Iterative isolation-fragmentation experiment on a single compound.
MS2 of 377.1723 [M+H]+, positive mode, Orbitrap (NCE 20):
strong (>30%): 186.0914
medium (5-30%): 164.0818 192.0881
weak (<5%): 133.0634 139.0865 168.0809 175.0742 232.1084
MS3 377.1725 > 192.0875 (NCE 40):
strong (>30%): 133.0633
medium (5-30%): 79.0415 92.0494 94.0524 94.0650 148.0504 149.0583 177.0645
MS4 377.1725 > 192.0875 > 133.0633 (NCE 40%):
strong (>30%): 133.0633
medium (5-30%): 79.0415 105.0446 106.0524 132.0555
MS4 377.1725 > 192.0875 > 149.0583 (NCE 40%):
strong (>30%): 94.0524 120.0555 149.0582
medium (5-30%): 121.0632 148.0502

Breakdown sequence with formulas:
C20H21N6O2+ -(C12H11NO)-> C8H10N5O+ -(CH3N2)-> C7H7N3O+
Formula: C20H20N6O2
Smiles: COc1ccc(NC(=O)CCCc2c[nH]c3ccccc23)cc1-n1cnnn1
